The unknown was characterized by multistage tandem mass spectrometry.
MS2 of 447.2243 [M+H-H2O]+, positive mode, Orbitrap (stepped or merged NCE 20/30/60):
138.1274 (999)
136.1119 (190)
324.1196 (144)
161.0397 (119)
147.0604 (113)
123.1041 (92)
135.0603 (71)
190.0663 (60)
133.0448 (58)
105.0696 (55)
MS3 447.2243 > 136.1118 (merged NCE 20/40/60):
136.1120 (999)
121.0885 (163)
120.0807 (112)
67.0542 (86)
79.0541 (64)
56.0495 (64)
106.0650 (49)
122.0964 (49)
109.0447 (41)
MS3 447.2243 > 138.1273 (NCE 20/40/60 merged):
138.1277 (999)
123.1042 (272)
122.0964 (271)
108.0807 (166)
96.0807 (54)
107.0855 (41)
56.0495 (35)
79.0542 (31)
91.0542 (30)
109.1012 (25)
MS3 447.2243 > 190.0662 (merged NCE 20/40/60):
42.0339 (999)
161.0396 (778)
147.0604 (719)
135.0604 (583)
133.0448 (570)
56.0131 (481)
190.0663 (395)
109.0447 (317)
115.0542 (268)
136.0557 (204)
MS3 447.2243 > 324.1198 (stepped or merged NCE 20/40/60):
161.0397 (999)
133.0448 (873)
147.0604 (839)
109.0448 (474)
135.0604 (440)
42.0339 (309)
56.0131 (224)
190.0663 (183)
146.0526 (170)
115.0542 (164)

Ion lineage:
C28H29F2N2O+ -(C19H15F2NO)-> C9H14N+
C28H29F2N2O+ -(C19H13F2NO)-> C9H16N+
C28H29F2N2O+ -(C17H20FN)-> C11H9FNO+
C28H29F2N2O+ -(C8H13N)-> C20H16F2NO+
Question: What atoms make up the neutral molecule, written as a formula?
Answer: C28H30F2N2O2
Question: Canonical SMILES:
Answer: C1(=Cc2ccc(F)cc2)CN(CC2=CC(C)(C)N(O)C2(C)C)CC(=Cc2ccc(F)cc2)C1=O
